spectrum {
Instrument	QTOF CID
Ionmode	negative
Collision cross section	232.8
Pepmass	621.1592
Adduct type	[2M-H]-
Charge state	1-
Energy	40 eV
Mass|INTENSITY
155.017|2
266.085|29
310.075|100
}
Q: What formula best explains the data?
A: C14H17NO5S
Q: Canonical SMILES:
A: C(=O)(O)C1CCCN(C(=O)c2cccc(S(C)(=O)=O)c2)C1
